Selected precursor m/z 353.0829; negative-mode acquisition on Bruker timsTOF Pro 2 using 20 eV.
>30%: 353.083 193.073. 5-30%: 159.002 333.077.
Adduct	[M-H]-
Candidate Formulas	C15H16ClFN4O3 (+1.9 ppm), C8H18F4N6OS2 (-5.0 ppm), C12H15F4N4O2P (+9.3 ppm); 121 CHNOPSFCl formulas within 10 ppm
Formula	C15H16ClFN4O3
Fragments	333.077 C15H14ClN4O3-; 193.073 C8H9N4O2-; 159.002 C7H5ClFO-
Smiles	C1(CNC(=O)c2c(F)cc(OC)cc2Cl)CCOC1c1ncn[nH]1
Name	2-chloro-6-fluoro-4-methoxy-N-{[(2S,3S)-2-(1H-1,2,4-triazol-5-yl)oxolan-3-yl]methyl}benzamide
